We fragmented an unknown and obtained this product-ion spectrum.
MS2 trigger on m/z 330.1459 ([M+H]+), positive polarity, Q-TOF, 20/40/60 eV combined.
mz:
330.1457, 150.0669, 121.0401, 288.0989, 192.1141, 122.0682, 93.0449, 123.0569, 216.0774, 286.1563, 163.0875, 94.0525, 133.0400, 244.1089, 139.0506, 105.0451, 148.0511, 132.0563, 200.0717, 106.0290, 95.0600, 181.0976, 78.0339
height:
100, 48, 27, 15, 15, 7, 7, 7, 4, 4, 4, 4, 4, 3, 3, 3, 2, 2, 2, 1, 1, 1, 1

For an [M+H]+ ion, the uncharged species has mass 330.1459 - 1.0073 = 329.1386 Da.
Candidates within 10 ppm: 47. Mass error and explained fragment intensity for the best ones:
C10H19N9O2S +1.2 ppm, 91%
C17H19N3O4 +3.2 ppm, 91%
C12H20ClN7O2 +5.8 ppm, 87%
C11H20N7O3P +6.4 ppm, 90%
C10H16FN9O3 +7.9 ppm, 83%
Fragment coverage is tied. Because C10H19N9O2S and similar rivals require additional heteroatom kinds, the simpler C17H19N3O4 is chosen (+3.2 ppm; RDBE 10).
What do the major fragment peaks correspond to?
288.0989 C14H14N3O4+, loss of propene (C3H6)
216.0774 C11H10N3O2+, loss of C6H10O2
192.1141 C10H14N3O+, loss of C7H6O3
150.0669 C7H8N3O+, loss of C10H12O3
123.0569 C6H7N2O+, loss of C11H13NO3
121.0401 C6H5N2O+, loss of C11H15NO3
93.0449 C5H5N2+, loss of C12H15NO4
Proposed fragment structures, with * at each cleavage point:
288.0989 *Nc1ccc(C(=O)N2CCc3occc3C2C(=O)O)cn1
192.1141 *CN(*)C(=O)c1ccc(NC(C)C)nc1
123.0569 *Nc1ccc(C(*)=O)cn1
121.0401 *Nc1ccc(C(*)=O)cn1
The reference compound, CC(C)Nc1ccc(C(=O)N2CCc3occc3C2C(=O)O)cn1, has the formula C17H19N3O4.
